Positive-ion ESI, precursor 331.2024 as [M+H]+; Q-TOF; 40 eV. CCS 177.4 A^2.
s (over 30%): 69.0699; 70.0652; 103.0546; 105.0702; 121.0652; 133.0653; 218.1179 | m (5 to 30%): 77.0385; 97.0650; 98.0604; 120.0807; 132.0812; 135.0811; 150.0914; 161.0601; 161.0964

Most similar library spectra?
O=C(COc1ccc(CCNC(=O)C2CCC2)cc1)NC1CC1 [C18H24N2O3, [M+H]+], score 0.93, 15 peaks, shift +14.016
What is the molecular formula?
C19H26N2O3
Precursor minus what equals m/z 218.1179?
C6H11NO
Functional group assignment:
amide, benzene ring
Top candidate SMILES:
CC1CC(C(=O)NCCc2ccc(OCC(=O)NC3CC3)cc2)C1
